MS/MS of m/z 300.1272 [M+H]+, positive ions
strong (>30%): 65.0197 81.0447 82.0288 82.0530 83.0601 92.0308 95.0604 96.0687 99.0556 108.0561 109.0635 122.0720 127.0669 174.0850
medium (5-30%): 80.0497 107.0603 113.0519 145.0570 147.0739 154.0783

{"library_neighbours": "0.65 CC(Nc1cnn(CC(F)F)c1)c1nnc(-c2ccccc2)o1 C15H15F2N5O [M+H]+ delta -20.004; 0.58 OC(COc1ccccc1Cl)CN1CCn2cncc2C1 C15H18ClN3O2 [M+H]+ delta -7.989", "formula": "C12H15F2N5O2", "precursor_ion": "C12H16F2N5O2+", "smiles": "Cc1cc(NC(=O)C(C)Nc2cnn(CC(F)F)c2)on1", "instrument": "Bruker timsTOF Pro 2", "collision_energy": "60 eV", "ccs": "167.0"}
